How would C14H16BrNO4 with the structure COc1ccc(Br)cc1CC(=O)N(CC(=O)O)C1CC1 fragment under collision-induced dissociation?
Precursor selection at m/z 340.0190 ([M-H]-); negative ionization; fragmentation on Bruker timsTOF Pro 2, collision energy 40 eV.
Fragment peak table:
m/z & Rel. Int. (%) \\
78.9188 & 6 \\
86.0252 & 4 \\
114.0560 & 100 \\
209.9322 & 7 \\
Ion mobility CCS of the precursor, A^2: 181.4
